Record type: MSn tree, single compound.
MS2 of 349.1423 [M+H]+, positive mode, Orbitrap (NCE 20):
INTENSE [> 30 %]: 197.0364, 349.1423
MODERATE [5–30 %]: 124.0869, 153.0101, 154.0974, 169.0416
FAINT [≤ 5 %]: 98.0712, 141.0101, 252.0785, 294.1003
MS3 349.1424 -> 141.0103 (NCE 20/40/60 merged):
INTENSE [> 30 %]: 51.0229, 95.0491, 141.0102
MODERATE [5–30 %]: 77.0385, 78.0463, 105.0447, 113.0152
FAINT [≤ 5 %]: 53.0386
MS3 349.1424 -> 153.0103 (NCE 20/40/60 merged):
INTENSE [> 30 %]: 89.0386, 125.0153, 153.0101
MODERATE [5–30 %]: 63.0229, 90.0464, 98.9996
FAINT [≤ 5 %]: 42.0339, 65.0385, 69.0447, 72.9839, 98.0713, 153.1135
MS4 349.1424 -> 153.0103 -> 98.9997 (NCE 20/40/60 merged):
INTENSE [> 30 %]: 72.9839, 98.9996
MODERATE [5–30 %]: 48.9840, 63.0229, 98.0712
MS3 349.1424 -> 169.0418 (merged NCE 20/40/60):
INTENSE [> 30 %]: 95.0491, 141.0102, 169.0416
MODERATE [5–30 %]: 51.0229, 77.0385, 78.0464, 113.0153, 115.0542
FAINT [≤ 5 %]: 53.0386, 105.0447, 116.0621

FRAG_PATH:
C17H22ClN4O2+ -(C10H16N4O)-> C7H6ClO+
C17H22ClN4O2+ -(C9H16N4O)-> C8H6ClO+ -(C3H2O)-> C5H4Cl+
C17H22ClN4O2+ -(C8H12N4O)-> C9H10ClO+
FORMULA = C17H21ClN4O2
SMILES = CCCOc1ccc(Cl)cc1C(=O)N1CC(n2nc(C)nc2C)C1
